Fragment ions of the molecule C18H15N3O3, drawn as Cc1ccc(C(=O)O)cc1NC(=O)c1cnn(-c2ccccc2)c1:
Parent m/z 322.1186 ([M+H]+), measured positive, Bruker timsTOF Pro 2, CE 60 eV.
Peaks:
mass=77.0386, height=36
mass=89.0392, height=21
mass=104.0499, height=17
mass=115.0547, height=14
mass=116.0501, height=67
mass=143.0601, height=14
mass=144.0450, height=20
mass=171.0557, height=100
